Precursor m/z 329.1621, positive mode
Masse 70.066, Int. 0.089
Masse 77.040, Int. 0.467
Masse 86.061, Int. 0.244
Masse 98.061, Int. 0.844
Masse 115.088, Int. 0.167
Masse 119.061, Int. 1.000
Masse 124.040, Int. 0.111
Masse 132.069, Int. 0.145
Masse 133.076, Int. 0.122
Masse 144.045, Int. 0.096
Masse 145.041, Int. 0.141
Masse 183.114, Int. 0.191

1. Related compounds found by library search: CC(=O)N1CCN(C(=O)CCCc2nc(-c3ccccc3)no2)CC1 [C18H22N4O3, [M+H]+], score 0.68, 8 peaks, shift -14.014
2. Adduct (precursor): [M+H]+
3. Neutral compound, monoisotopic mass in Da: 328.1535
4. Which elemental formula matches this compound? C17H20N4O3
5. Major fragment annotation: 183.114 C9H15N2O2+; 119.061 C7H7N2+; 98.061 C5H8NO+; 86.061 C4H8NO+; 77.040 C6H5+
6. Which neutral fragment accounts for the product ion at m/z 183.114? C8H6N2O
7. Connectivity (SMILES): NC(=O)C1CCN(C(=O)CCCc2nc(-c3ccccc3)no2)C1
8. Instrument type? Bruker timsTOF Pro 2
9. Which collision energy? 60 eV
10. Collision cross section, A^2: 176.4
